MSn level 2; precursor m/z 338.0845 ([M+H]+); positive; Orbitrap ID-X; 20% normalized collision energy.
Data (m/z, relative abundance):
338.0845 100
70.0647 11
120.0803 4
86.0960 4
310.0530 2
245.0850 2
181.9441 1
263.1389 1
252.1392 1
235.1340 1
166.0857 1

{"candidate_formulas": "C19H15NO3S (-0.1 ppm), C11H16F5NO3S (+0.4 ppm), C14H22Cl2NO2P (+2.1 ppm), C14H18F3NOS2 (-2.9 ppm), C14H15F4NO2S (+3.7 ppm); 41 CHNOPSFCl formulas within 5 ppm", "formula": "C19H15NO3S", "class": "Benzenoids / Naphthalenes", "smiles": "CCS(=O)(=O)c1ccc2oc(-c3ccc4ccccc4c3)nc2c1", "name": "Ezutromid"}
